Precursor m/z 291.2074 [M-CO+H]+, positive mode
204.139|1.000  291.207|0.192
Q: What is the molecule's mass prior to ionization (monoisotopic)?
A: 318.1943
Q: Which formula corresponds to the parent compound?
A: C18H26N2O3
Q: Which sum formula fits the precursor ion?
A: C17H27N2O2+
Q: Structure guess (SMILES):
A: CC(C)Cc1ccc(C(C)C(=O)N2CCC(O)(C(N)=O)C2)cc1
Q: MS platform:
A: Bruker timsTOF Pro 2
Q: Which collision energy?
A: 20 eV
Q: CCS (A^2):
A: 167.4
